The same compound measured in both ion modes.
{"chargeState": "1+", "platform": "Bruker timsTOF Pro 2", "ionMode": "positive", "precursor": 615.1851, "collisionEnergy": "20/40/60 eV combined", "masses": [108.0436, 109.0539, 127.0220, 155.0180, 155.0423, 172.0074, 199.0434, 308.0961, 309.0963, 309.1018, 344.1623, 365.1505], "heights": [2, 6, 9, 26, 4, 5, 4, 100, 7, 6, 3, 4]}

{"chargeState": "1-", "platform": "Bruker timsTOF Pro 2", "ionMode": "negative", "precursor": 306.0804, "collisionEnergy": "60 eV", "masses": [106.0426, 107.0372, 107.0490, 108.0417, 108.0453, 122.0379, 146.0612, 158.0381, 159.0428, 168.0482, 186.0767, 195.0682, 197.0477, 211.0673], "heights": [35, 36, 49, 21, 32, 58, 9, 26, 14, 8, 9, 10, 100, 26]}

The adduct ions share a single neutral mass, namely 307.0889 from 615.1851 as [2M+H]+; 307.0877 from 306.0804 as [M-H]-.
Q: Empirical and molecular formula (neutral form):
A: C15H17NO4S
Q: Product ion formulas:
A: from the [2M+H]+ precursor, 308.0961 C15H18NO4S+; 199.0434 C9H11O3S+; 172.0074 C6H6NO3S+; 127.0220 C6H7OS+; 109.0539 C6H7NO+
Q: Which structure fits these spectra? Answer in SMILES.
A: N(c1cccc(O)c1)S(=O)(=O)c1cc(C)ccc1OCC
